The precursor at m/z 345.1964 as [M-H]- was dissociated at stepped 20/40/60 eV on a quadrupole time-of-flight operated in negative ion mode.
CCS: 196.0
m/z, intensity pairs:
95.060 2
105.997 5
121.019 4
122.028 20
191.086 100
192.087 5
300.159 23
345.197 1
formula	C15H30N4O3S
fragments	191.086 C7H15N2O2S-; 122.028 C3H8NO2S-; 105.997 C2H4NO2S-
smiles	CC(C)NS(=O)(=O)C1CCN(C(=O)NC2CCC(N(C)C)C2)C1
